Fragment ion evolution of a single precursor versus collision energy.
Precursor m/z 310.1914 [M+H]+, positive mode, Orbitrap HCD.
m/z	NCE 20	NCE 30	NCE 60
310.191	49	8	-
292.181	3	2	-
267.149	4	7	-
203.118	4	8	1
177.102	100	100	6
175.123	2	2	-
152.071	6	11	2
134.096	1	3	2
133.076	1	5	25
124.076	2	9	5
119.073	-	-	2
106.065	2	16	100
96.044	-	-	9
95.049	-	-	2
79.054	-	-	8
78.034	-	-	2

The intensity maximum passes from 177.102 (C10H13N2O+) at low energy to 106.065 (C7H8N+) at high energy.
Question: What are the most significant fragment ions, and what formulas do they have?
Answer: 177.102 C10H13N2O+, 133.076 C8H9N2+, 106.065 C7H8N+
Question: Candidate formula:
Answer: C19H23N3O
Question: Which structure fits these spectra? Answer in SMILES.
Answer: CCc1cccnc1C(=O)N1CCN(c2cccc(C)c2)CC1
